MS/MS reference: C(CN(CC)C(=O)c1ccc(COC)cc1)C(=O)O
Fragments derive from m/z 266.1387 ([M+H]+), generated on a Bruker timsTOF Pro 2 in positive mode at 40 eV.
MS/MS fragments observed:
Major: 89.0393 [C7H5+], 149.0604 [C9H9O2+]
Moderate: 121.0653 [C8H9O+]
Minor: 118.0420 [C8H6O+], 91.0546 [C7H7+]
Ion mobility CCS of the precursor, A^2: 162.6
